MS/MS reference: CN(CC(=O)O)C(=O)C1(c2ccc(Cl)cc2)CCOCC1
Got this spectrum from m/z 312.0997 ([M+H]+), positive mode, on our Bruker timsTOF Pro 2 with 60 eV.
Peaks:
STRONG [over 30%]: 125.0158, 129.0707, 130.0783, 137.0160. MEDIUM [5 to 30%]: 101.0390, 102.0467, 103.0549, 115.0549, 116.0624, 128.0625, 139.0315, 141.0704, 142.0779, 151.0310, 165.0472. WEAK [up to 5%]: 89.0387, 99.0003, 127.0551, 162.0243.
Collision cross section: 165.3
